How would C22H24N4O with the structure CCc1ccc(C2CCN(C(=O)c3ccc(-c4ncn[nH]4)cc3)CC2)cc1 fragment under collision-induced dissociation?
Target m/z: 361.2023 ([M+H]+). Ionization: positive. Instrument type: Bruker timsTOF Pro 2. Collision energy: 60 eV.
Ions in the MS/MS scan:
<pre>
- 90.034 -> I=15
- 91.055 -> I=6
- 116.052 -> I=7
- 117.045 -> I=35
- 119.086 -> I=12
- 129.070 -> I=5
- 144.056 -> I=100
- 172.051 -> I=40
</pre>
CCS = 200.7
